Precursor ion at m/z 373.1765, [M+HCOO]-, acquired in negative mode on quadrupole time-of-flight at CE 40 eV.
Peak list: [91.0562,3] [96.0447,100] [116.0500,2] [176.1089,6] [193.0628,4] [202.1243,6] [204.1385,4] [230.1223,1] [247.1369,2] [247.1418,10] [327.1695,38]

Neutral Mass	328.1787
Precursor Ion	C20H25N2O5-
Fragments	327.1695 C19H23N2O3-, 176.1089 C11H14NO-, 96.0447 C5H6NO-
Neutral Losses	CH2O2 (formic acid from the adduct) to 327.1695
Formula	C19H24N2O3
Rdbe	9
Groups	amide, benzene ring, furan
Smiles	CC(C)Cc1ccccc1C(=O)NC(C)C(=O)NCc1ccco1
